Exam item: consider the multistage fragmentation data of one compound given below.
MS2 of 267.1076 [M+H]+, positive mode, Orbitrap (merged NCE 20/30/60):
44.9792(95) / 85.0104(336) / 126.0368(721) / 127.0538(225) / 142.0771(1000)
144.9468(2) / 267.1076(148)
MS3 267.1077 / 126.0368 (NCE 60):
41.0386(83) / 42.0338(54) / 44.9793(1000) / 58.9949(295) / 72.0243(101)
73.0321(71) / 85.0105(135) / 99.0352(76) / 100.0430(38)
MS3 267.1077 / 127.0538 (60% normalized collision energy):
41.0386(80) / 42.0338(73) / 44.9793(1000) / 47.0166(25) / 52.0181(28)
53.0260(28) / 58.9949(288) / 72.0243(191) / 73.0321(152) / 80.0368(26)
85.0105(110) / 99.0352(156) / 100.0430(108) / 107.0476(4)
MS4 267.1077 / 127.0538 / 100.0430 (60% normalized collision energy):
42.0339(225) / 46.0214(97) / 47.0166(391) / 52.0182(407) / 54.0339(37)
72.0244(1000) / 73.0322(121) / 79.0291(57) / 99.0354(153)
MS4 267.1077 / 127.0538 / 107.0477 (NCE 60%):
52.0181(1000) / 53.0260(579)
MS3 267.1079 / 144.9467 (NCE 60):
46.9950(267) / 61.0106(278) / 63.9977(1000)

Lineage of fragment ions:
C12H16FN4S+, minus C6H8FN3 gives C6H8NS+
{"formula": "C12H15FN4S", "smiles": "c1(CNc2ncnc(CC)c2F)sc(C)nc1C"}
